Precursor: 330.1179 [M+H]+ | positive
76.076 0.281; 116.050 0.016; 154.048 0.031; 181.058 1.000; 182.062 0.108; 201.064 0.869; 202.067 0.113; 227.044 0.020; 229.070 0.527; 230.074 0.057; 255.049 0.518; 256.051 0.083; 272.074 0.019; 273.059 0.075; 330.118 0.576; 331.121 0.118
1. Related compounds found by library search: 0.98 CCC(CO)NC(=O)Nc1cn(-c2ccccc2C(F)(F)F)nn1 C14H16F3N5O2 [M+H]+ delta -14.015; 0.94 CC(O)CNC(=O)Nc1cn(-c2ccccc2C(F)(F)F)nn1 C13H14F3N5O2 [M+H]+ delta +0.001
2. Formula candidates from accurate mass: C13H14F3N5O2 (+2.0 ppm), C17H22Cl2FN (-2.2 ppm), C18H17ClFN3 (+3.4 ppm), C15H23NO3S2 (-4.0 ppm), C10H18F3N5O2S (-8.2 ppm); 54 CHNOPSFCl formulas within 10 ppm
3. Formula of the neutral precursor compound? C13H14F3N5O2
4. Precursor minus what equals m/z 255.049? C3H9NO
5. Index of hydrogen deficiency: 8
6. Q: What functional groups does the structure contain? alcohol, urea, benzene ring, trifluoromethyl
7. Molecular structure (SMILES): CC(CO)NC(=O)Nc1cn(-c2ccccc2C(F)(F)F)nn1
8. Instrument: Bruker timsTOF Pro 2
9. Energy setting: 20 eV
10. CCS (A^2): 170.1
